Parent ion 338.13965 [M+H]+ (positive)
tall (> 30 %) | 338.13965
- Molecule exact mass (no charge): 337.1327
- What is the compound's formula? C21H15N5
- How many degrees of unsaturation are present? 17
- Instrument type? Orbitrap ID-X
- Which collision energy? 20% (normalized)
